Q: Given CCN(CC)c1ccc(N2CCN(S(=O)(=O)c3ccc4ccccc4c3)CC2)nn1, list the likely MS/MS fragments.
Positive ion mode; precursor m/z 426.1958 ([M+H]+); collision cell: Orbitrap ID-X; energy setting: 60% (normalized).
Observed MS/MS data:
```
(72.080, 9) = C4H10N+
(122.071, 22) = C6H8N3+
(123.079, 59) = C6H9N3+
(134.071, 9) = C7H8N3+
(137.082, 42) = C6H9N4+
(151.097, 15) = C7H11N4+
(163.097, 17) = C8H11N4+
(166.121, 24) = C8H14N4+
(177.113, 9) = C9H13N4+
(179.129, 100) = C9H15N4+
(191.129, 20) = C10H15N4+
(192.137, 9) = C10H16N4+
(193.144, 11) = C10H17N4+
(205.144, 19) = C11H17N4+
(206.140, 20) = C10H16N5+
(234.171, 13) = C12H20N5+
```
